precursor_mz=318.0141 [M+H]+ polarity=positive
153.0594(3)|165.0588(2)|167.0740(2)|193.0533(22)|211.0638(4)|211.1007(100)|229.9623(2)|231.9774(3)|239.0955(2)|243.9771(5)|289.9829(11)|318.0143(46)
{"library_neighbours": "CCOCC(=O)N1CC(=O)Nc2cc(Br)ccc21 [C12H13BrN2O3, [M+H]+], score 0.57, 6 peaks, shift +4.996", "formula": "C12H13BrFNO3", "groups": "amide, benzene ring, aryl fluoride, aryl bromide", "smiles": "CCOCC(=O)N1CCOc2cc(F)c(Br)cc21", "instrument": "Bruker timsTOF Pro 2", "collision_energy": "20 eV", "ccs": "160.7"}
